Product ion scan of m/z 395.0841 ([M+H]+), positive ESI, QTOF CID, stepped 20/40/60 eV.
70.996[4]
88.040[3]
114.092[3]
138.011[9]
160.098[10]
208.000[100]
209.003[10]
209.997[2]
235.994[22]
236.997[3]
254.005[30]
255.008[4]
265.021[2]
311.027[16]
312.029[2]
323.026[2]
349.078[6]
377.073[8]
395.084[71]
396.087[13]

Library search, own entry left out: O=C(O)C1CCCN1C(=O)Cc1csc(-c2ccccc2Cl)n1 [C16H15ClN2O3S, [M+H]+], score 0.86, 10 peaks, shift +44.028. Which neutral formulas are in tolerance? C15H18Cl2F2N4O2 (-1.7 ppm), C18H19ClN2O4S (+3.6 ppm), C9H18ClF3N8S2 (+8.1 ppm); 211 CHNOPSFCl formulas within 10 ppm. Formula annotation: C18H19ClN2O4S. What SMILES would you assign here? O=C(O)CN(C(=O)Cc1csc(-c2ccccc2Cl)n1)C1CCOCC1.
